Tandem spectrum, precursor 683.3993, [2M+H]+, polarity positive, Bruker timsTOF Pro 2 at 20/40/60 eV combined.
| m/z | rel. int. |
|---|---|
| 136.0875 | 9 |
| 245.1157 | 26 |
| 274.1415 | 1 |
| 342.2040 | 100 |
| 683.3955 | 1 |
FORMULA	C17H23N7O
GROUPS	urea; pyrazole
SMILES	CC1=CCCN(C(=O)Nc2cnn(Cc3nnc4n3CCCC4)c2)C1
